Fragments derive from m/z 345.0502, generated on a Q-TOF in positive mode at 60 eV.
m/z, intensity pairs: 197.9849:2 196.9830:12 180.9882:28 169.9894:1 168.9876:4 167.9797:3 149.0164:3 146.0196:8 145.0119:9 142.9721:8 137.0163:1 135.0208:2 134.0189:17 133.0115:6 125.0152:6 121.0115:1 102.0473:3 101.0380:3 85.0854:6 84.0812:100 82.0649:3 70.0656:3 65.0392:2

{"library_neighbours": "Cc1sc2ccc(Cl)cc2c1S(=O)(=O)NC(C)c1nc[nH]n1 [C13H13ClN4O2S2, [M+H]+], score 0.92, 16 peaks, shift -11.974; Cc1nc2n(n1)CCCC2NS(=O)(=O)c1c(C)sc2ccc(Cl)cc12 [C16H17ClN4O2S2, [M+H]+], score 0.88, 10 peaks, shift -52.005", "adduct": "[M+H]+", "neutral_mass": "344.0420", "candidate_formulas": "C14H17ClN2O2S2 (+2.7 ppm), C8H17F4N2O2PS2 (+7.0 ppm), C6H16Cl2F2N6O2S (+8.3 ppm); 136 CHNOPSFCl formulas within 10 ppm", "formula": "C14H17ClN2O2S2", "precursor_ion": "C14H18ClN2O2S2+", "diagnostic_ions": "125.0152 = chlorobenzyl; 84.0812 = tetrahydropyridinium (piperidine type)", "smiles": "c12ccc(Cl)cc1c(S(=O)(=O)NC1CCCNC1)c(C)s2"}
